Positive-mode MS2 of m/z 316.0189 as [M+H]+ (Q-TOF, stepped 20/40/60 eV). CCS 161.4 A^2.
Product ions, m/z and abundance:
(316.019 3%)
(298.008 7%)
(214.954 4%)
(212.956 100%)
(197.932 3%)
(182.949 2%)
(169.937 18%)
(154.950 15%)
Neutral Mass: 315.0106
Precursor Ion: C12H15BrNO4+
Fragments: 298.008 C12H13BrNO3+; 212.956 C8H6BrO2+; 197.932 C7H3BrO2+; 169.937 C6H3BrO+; 154.950 C6H4Br+
Neutral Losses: H2O (water) to 298.008
Formula: C12H14BrNO4
Rdbe: 6
Groups: carboxylic acid; amide; methoxy; benzene ring; aryl bromide
Smiles: COc1cc(Br)ccc1C(=O)NCC(C)C(=O)O
Name: 3-[(4-bromo-2-methoxyphenyl)formamido]-2-methylpropanoic acid
